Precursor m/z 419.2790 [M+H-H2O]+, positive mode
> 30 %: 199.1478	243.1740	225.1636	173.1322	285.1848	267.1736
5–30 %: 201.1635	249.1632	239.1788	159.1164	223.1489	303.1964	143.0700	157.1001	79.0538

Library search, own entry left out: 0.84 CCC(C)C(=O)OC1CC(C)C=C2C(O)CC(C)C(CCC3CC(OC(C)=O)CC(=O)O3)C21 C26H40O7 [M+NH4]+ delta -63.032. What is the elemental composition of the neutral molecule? C25H40O6. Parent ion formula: C25H39O5+. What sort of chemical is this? Hydroxy acids and derivatives / Medium-chain hydroxy acids and derivatives. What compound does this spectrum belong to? Simvastatin acid. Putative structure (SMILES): CCC(C)(C)C(=O)OC1CC(C)C=C2C=CC(C)C(CCC(O)CC(O)CC(=O)O)C21. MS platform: Orbitrap ID-X. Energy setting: 20% (normalized).
